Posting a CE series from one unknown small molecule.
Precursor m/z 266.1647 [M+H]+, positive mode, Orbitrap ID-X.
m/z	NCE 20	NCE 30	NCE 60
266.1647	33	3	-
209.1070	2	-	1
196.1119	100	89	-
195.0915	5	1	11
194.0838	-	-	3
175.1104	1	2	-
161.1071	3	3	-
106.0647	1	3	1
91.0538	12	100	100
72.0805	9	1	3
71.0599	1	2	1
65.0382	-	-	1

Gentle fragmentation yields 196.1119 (C14H14N+) as the main ion, while stronger fragmentation makes 91.0538 (C7H7+) the main ion.
Fragment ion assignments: 196.1119 C14H14N+, 91.0538 C7H7+
From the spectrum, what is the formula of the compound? C17H19N3
Q: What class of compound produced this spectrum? Benzene and substituted derivatives / Phenylmethylamines
Common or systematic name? antazoline
SMILES: c1ccc(CN(CC2=NCCN2)c2ccccc2)cc1
